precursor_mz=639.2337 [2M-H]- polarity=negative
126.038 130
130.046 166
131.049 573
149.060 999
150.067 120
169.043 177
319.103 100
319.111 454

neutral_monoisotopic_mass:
320.1195
Elemental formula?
C16H20N2O3S
Fragment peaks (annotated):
169.043 C7H9N2OS-; 149.060 C9H9O2-; 131.049 C9H7O-; 126.038 C6H8NS-
Predicted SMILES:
CC(C)c1nc(C(=O)NC(CO)Cc2ccc(O)cc2)cs1
Can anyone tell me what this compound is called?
N-[(2S)-1-hydroxy-3-(4-hydroxyphenyl)propan-2-yl]-2-(propan-2-yl)-1,3-thiazole-4-carboxamide
Which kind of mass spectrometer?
Bruker timsTOF Pro 2
Energy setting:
60 eV
CCS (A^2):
252.0
